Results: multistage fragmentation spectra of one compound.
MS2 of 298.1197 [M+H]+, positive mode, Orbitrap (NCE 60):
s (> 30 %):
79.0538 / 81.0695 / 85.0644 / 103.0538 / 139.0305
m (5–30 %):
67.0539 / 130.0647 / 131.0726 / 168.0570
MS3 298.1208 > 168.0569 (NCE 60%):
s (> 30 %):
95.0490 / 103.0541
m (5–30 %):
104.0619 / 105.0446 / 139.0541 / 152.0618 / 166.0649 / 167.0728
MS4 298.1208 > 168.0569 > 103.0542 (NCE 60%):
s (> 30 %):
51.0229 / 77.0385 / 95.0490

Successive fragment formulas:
C15H21ClNO3+ -(C6H10O3)-> C9H11ClN+ -(CH4ClN)-> C8H7+
1. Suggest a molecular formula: C15H20ClNO3
2. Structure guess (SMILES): O=C(O)CC1CCN(CC(O)c2cccc(Cl)c2)CC1
